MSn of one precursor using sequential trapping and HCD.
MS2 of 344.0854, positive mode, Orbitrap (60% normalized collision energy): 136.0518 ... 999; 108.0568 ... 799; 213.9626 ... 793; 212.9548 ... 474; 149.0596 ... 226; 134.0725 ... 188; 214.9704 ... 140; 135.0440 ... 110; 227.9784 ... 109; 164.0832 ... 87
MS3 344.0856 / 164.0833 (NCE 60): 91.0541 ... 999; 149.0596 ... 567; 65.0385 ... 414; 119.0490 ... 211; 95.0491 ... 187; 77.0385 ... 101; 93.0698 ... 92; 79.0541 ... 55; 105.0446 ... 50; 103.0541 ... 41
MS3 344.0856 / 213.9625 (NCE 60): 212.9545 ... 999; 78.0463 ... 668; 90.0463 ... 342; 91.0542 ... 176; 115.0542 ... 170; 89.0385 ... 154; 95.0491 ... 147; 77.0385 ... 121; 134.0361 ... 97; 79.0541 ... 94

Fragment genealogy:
C15H23BrNO3+, minus C5H11BrNO gives C10H12O2+
C15H23BrNO3+, minus C7H16NO gives C8H7BrO2+
ADDUCT: [M+H]+
FORMULA: C15H22BrNO3
SMILES: CCOc1c(CNCC2CCCO2)cc(Br)cc1OC
NAME: N-(5-bromo-2-ethoxy-3-methoxybenzyl)-N-(tetrahydro-2-furanylmethyl)amine
